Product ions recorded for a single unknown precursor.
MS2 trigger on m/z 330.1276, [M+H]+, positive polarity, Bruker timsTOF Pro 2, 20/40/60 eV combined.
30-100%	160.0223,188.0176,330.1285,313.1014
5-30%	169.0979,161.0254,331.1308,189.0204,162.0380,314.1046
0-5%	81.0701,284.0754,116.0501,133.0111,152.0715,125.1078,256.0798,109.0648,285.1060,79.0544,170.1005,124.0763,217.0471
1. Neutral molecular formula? C17H19N3O2S
2. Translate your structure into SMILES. CC1CCC(C(N)=O)CN1C(=O)c1cnc(-c2ccccc2)s1
